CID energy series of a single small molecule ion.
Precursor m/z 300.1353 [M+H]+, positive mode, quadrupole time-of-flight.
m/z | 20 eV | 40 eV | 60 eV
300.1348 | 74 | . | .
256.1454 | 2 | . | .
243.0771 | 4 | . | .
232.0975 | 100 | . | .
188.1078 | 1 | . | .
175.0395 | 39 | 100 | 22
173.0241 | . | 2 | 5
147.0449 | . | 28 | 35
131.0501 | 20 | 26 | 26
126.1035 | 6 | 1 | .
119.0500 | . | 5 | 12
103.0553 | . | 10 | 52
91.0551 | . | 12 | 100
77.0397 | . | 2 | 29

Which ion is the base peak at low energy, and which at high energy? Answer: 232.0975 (C13H14NO3+) and 91.0551 (C7H7+), respectively.
Fragments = 232.0975 C13H14NO3+, 175.0395 C10H7O3+, 147.0449 C9H7O2+, 131.0501 C9H7O+, 119.0500 C8H7O+, 103.0553 C8H7+, 91.0551 C7H7+, 77.0397 C6H5+
Formula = C16H17N3O3
Smiles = CN(CCn1cccn1)Cc1c(C(=O)O)oc2ccccc12
